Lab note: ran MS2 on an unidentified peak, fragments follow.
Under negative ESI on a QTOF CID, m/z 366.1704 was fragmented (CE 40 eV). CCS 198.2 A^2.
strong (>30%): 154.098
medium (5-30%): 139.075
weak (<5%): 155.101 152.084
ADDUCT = [M+Cl]-
PRECURSOR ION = C17H25ClN5O2-
FORMULA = C17H25N5O2
SMILES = COCCc1cc(NC(=O)NCC(C)(C)c2ccncc2)n(C)n1
